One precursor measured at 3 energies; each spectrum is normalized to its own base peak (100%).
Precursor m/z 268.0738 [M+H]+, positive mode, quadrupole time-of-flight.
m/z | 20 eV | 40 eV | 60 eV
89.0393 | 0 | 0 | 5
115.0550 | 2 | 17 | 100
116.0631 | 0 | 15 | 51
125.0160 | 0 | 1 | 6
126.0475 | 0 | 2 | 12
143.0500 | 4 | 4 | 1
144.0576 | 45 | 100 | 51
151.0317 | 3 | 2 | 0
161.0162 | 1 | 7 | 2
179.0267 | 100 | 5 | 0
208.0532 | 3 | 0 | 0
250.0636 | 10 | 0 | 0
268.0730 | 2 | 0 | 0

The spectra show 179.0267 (C10H8ClO+) as the strongest signal at low energy, with 115.0550 (C9H7+) taking its place at high energy.
Fragments: 179.0267 C10H8ClO+; 126.0475 C10H6+; 116.0631 C9H8+; 115.0550 C9H7+
Formula: C13H14ClNO3
Smiles: O=C(O)CCNC(=O)C1CC1c1ccccc1Cl
Name: 3-{[2-(2-chlorophenyl)cyclopropyl]formamido}propanoic acid
